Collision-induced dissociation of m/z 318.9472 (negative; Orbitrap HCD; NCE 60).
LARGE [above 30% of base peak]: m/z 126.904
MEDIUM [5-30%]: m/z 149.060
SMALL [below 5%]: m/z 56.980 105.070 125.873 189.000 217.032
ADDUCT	[M+HCOO]-
FORMULA	C9H7IO2
